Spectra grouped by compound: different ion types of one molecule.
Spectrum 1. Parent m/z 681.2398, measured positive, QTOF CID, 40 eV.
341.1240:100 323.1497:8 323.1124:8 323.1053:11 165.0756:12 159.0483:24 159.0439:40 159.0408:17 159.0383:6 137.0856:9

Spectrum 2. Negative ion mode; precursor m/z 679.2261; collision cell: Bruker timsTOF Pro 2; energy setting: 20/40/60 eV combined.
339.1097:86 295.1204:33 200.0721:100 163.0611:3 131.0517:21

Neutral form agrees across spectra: 340.1163 from 681.2398 as [2M+H]+, 340.1167 from 679.2261 as [2M-H]-.
What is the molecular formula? C17H16N4O4. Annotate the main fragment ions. from the [2M+H]+ precursor, 341.1240 C17H17N4O4+, 159.0439 C10H7O2+. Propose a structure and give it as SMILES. Cc1c(C(=O)N2Cc3nnc(C)n3CC2C(=O)O)oc2ccccc12. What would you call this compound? 3-methyl-7-(3-methyl-1-benzofuran-2-carbonyl)-5H,6H,7H,8H-[1,2,4]triazolo[4,3-a]pyrazine-6-carboxylic acid.
